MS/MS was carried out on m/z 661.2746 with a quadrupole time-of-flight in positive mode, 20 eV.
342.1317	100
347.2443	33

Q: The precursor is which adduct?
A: [2M+Na]+
Q: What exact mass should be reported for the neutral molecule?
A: 319.1420
Q: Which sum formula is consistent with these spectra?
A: C17H21NO5
